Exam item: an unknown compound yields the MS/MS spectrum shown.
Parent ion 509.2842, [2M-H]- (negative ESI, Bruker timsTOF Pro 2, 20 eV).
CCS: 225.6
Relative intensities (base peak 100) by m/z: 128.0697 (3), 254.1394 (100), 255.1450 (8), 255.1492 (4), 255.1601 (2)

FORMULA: C13H21NO4
GROUPS: carboxylic acid; amide
SMILES: O=C(O)C(CNC(=O)C1CCCOC1)CC1CC1
